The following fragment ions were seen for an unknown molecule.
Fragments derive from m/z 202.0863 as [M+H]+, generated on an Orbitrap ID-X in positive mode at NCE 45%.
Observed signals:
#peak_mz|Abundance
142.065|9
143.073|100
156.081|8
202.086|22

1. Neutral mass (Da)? 201.0790
2. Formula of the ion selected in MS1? C12H12NO2+
3. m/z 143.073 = C10H9N+
4. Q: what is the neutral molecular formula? C12H11NO2
5. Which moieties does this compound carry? carboxylic acid; benzene ring; pyridine
6. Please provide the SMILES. O=C(O)CCc1cncc2ccccc12
